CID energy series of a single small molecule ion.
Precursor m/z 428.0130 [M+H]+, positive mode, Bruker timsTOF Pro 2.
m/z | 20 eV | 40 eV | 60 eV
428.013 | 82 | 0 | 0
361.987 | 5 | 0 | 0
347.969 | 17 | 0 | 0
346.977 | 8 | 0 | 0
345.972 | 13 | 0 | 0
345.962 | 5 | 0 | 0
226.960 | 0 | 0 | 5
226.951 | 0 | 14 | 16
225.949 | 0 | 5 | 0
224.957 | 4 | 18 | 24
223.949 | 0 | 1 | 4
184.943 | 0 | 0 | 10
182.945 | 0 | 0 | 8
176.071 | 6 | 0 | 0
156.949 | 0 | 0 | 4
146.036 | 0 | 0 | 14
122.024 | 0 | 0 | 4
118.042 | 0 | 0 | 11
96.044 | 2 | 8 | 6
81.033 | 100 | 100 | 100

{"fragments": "345.972 C15H9BrNO4+; 224.957 C9H6BrO2+; 146.036 C9H6O2+; 118.042 C8H6O+; 81.033 C5H5O+", "formula": "C20H14BrNO5", "smiles": "O=C(c1cc(=O)c2cc(Br)ccc2o1)N(Cc1ccco1)Cc1ccco1"}
